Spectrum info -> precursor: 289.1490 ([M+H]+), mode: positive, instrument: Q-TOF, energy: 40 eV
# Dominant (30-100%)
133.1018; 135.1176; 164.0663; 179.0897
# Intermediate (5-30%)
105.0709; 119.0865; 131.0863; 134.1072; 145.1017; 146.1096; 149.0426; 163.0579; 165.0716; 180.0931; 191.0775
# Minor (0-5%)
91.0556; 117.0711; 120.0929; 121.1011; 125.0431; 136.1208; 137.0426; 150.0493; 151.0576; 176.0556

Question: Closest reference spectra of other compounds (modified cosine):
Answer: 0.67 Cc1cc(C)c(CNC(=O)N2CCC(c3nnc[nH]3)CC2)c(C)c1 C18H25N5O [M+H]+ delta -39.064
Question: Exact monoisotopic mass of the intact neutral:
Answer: 288.1409
Question: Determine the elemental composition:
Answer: C15H20N4S
Question: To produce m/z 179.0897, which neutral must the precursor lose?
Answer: C4H6N4
Question: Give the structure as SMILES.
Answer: C(Sc1c(C)c(C)cc(C)c1C)c1nnnn1C1CC1
Question: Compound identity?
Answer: 1-cyclopropyl-5-{[(2,3,5,6-tetramethylphenyl)sulfanyl]methyl}-1H-1,2,3,4-tetrazole
